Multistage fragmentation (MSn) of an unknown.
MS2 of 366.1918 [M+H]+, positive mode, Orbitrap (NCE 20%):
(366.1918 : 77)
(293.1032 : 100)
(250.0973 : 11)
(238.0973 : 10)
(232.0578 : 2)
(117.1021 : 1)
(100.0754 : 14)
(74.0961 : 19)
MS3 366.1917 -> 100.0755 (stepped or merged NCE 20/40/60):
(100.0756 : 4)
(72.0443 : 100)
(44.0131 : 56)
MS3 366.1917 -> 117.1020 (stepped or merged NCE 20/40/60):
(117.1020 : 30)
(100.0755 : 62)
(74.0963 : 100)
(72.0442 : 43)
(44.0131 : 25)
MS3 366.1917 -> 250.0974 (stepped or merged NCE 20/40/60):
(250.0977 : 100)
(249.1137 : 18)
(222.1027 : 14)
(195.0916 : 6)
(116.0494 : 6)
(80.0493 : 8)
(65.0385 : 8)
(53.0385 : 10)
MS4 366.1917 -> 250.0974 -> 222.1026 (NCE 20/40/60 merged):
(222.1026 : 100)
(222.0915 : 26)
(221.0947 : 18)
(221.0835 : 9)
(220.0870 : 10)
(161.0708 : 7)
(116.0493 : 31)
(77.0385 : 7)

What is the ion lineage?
C20H24N5O2+ -(C15H14N4O)-> C5H10NO+
C20H24N5O2+ -(C15H11N3O)-> C5H13N2O+
C20H24N5O2+ -(C5H12N2O)-> C15H12N3O+ -(CO)-> C14H12N3+
Predicted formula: C20H23N5O2. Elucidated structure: CCN(CC)C(=O)N1CCc2nc3cc(-c4ccccc4)[nH]n3c(=O)c2C1. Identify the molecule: N,N-diethyl-9-oxo-2-phenyl-1,5,6,9-tetrahydropyrazolo[1,5-a]pyrido[4,3-d]pyrimidine-7(8H)-carboxamide.
